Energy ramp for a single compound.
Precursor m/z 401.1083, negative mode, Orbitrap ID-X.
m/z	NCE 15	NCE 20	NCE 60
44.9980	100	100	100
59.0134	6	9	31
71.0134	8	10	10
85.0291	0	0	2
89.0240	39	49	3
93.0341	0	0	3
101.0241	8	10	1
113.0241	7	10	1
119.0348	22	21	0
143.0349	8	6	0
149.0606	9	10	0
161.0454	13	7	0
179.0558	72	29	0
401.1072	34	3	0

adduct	[M+HCOO]-
fragments	179.0558 C6H11O6-; 161.0454 C6H9O5-; 149.0606 C9H9O2-; 119.0348 C4H7O4-; 113.0241 C5H5O3-; 101.0241 C4H5O3-; 89.0240 C3H5O3-; 71.0134 C3H3O2-
formula	C16H20O9
class	Carbohydrates and carbohydrate conjugates
smiles	C=CC1C2=CCOC(=O)C2=COC1OC1OC(CO)C(O)C(O)C1O
name	Gentiopicroside
main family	Gentianaceae
